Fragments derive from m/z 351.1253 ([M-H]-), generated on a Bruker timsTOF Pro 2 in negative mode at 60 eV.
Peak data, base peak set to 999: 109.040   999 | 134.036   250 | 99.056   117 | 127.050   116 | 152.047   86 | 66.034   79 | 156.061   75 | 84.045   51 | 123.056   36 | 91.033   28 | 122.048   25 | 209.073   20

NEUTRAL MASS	352.1318
FORMULA	C14H20N6O3S
RDBE	8
SMILES	C1(O)CC(c2nc(C)no2)N(C(=O)Nc2nnc(C(C)(C)C)s2)C1
